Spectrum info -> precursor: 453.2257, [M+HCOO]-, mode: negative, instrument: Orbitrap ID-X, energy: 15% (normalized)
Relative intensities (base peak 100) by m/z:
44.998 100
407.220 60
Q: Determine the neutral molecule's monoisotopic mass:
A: 408.2274
Q: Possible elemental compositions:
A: C22H28N6O2 (+0.3 ppm), C16H33ClF4N4O (-1.0 ppm), C11H31ClF2N10O2 (-3.2 ppm), C19H34F2N2O3S (+4.1 ppm), C21H33ClN4O2 (-4.2 ppm); 36 CHNOPSFCl formulas within 5 ppm
Q: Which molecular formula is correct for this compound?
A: C22H28N6O2
Q: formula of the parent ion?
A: C23H29N6O4-
Q: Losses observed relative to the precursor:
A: CH2O2 (formic acid from the adduct) to 407.220
Q: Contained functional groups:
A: amide; benzene ring; piperazine; pyrimidine
Q: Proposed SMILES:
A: CCCc1cc(N2CCN(C(=O)C(C)Oc3ccccc3)CC2)nc2nnc(C)n12
Q: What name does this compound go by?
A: 1-(4-{3-METHYL-5-PROPYL-[1,2,4]TRIAZOLO[4,3-A]PYRIMIDIN-7-YL}PIPERAZIN-1-YL)-2-PHENOXYPROPAN-1-ONE
